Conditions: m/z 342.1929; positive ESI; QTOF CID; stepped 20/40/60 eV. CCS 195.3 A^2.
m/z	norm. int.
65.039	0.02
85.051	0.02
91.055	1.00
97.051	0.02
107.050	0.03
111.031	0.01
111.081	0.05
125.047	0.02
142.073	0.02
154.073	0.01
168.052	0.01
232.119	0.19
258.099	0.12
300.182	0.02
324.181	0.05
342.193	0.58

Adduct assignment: [M+H]+. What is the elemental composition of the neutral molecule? C18H23N5O2. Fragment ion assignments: 258.099 C12H12N5O2+; 232.119 C11H14N5O+; 91.055 C7H7+. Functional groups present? amide; benzene ring. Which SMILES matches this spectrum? CC(CC(=O)Nc1ncn(CC(=O)NCc2ccccc2)n1)C1CC1.
